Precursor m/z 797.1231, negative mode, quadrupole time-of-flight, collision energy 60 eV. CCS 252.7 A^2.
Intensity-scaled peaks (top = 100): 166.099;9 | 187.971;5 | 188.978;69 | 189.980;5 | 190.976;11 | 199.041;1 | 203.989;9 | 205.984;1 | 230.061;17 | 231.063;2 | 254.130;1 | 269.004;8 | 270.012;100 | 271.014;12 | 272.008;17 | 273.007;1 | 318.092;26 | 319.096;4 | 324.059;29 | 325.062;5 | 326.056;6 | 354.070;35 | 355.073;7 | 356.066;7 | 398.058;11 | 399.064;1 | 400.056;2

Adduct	[2M-H]-
Fragments	398.058 C16H17ClN3O5S-, 230.061 C8H12N3O3S-, 188.978 C7H6ClO2S-
Formula	C16H18ClN3O5S
Rdbe	9
Smiles	Cc1c(Cl)cc(S(=O)(=O)Nc2ccn(C3CCOCC3)n2)cc1C(=O)O
